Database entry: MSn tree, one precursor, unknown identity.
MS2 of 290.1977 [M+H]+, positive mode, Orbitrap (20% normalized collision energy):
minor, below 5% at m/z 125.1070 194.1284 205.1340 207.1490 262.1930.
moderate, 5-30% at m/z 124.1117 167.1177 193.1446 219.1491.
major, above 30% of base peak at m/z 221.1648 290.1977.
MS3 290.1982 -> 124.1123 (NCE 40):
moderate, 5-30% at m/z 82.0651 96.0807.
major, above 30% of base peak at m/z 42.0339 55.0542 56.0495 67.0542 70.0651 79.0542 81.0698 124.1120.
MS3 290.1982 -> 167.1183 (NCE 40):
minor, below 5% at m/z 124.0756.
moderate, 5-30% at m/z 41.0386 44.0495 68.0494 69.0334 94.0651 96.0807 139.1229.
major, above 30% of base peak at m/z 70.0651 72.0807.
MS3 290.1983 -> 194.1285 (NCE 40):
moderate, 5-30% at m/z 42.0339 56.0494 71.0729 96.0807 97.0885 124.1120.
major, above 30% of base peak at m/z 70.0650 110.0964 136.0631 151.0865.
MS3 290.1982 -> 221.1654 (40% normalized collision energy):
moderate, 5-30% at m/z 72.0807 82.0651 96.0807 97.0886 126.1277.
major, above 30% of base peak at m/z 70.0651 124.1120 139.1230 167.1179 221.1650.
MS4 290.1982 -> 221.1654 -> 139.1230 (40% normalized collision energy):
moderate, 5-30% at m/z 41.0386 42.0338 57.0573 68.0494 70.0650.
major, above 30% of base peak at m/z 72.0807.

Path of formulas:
C15H24N5O+ -(C7H10N4O)-> C8H14N+
C15H24N5O+ -(C6H9N3)-> C9H15N2O+
C15H24N5O+ -(C2H3N3)-> C13H21N2O+ -(C5H6O)-> C8H15N2+
Question: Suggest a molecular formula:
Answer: C15H23N5O
Question: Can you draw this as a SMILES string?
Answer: c1cn(CC2CCCN(C3CCN(C4CC4)C3=O)C2)nn1
